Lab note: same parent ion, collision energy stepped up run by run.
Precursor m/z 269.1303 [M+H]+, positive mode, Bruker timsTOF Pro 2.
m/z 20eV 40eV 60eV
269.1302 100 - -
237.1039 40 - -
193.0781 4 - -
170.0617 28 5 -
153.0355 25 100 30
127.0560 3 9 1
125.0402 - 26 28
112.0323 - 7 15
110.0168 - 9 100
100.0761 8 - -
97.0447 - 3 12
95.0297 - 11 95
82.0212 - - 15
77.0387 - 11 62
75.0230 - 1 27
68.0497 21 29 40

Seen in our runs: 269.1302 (C13H18FN2O3+) tops the low-energy scan, 110.0168 (C6H3FO+) tops the high-energy scan.
fragments: 237.1039 C12H14FN2O2+, 170.0617 C8H9FNO2+, 153.0355 C8H6FO2+, 125.0402 C7H6FO+, 112.0323 C6H5FO+, 110.0168 C6H3FO+, 97.0447 C6H6F+, 95.0297 C6H4F+
formula: C13H17FN2O3
smiles: COC1CNCC1NC(=O)c1cccc(OC)c1F
